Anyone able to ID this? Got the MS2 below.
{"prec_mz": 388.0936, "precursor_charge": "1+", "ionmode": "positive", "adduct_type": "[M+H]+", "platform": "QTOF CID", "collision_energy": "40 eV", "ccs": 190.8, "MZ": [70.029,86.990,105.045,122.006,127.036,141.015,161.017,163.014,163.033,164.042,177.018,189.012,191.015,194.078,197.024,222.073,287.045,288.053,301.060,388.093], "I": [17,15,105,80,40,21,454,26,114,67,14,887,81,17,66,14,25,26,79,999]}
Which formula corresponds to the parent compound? C19H15F2N3O2S. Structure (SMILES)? O=C(c1cnc(-c2ccccn2)s1)N1CCOC(c2ccc(F)cc2F)C1.
